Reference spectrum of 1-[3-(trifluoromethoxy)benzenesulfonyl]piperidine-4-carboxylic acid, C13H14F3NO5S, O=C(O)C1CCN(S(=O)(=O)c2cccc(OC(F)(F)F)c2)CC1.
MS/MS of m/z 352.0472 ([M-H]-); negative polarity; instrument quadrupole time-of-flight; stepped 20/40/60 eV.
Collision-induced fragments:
> pk 352.047 100
> pk 308.056 75
> pk 84.990 55
> pk 224.983 24
> pk 239.994 14
> pk 146.028 10
> pk 222.060 4
> pk 177.017 3
> pk 153.997 2
CCS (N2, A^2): 181.3
